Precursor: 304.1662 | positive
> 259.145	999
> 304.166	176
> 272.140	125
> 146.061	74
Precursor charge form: [M+H]+
Candidate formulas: C16H21N3O3 (+2.1 ppm), C15H26ClNO3 (-4.0 ppm), C11H22ClN7O (+4.9 ppm), C10H22N7O2P (+5.5 ppm); 20 CHNOPSFCl formulas within 10 ppm
Empirical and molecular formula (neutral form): C16H21N3O3
Assigned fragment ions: 272.140 C15H18N3O2+, 259.145 C15H19N2O2+, 146.061 C9H8NO+
Neutral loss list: CH4O (methanol) to 272.140; CH3NO (formamide (or NH3 + CO)) to 259.145
Hydrogen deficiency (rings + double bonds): 8
Canonical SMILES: COCC1(C(N)=O)CCCN1Cc1ccc(C#N)c(OC)c1
Common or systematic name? 1-[(4-cyano-3-methoxyphenyl)methyl]-2-(methoxymethyl)pyrrolidine-2-carboxamide
MS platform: Bruker timsTOF Pro 2
Collision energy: 20 eV
CCS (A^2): 175.6
